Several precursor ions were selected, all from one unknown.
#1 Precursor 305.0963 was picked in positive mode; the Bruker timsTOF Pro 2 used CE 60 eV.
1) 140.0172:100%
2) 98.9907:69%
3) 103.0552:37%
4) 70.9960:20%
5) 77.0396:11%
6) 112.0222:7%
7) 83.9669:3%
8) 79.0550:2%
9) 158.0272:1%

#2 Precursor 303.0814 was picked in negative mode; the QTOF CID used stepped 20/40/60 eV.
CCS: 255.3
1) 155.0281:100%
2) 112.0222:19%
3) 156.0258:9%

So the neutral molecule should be 304.0890 from 305.0963 as [M+H]+; 304.0887 from 303.0814 as [M-H]-.
Which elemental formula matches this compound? C15H16N2O3S. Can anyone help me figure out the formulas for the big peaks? from the [M+H]+ precursor, 140.0172 C6H6NOS+, 112.0222 C5H6NS+, 103.0552 C8H7+, 77.0396 C6H5+. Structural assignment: c1ccccc1C(CNC(=O)c1nc(C)sc1C)C(=O)O.
